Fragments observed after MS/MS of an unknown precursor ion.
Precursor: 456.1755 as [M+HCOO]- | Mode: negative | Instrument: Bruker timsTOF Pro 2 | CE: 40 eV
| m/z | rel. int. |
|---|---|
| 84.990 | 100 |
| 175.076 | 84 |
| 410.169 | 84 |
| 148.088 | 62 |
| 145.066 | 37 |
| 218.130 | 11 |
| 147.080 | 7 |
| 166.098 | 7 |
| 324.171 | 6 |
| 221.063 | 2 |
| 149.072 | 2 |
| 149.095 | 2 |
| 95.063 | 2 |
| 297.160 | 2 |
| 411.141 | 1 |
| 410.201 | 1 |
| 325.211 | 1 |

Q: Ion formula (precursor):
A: C21H25F3N3O5-
Q: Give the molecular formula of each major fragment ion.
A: 410.169 C20H23F3N3O3-; 175.076 C11H11O2-; 84.990 CF3O-
Q: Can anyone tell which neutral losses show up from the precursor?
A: CH2O2 (formic acid from the adduct) to 410.169
Q: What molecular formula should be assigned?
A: C20H24F3N3O3
Q: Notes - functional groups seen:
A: amide, benzene ring, pyrazole, trifluoromethyl
Q: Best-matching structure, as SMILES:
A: Cc1c(CCC(=O)NC2(c3cccc(OC(F)(F)F)c3)CCOCC2)cnn1C
